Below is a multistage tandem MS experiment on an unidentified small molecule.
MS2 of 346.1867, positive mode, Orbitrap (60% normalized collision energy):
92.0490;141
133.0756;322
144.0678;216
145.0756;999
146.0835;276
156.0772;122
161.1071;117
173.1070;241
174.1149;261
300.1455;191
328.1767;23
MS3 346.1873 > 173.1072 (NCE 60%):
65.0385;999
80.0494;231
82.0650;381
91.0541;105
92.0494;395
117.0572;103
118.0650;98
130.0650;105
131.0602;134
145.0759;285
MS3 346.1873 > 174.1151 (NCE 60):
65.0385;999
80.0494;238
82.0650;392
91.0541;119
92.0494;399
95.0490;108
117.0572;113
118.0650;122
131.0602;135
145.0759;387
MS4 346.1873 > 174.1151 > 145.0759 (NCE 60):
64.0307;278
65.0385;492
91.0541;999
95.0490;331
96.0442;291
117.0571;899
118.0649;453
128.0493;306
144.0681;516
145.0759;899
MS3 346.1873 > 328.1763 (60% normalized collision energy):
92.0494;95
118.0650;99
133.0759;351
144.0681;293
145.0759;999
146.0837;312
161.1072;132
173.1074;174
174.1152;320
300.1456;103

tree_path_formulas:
C17H24N5O3+ -(C6H11N3O3)-> C11H13N2+
C17H24N5O3+ -(C6H10N3O3)-> C11H14N2+ -(C2H5)-> C9H9N2+
C17H24N5O3+ -(H2O)-> C17H22N5O2+
Q: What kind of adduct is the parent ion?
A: [M+H]+
Q: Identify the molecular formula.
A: C17H23N5O3
Q: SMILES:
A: COc1cc(OC)nc(NCc2ccnc(N3CCCC(O)C3)c2)n1
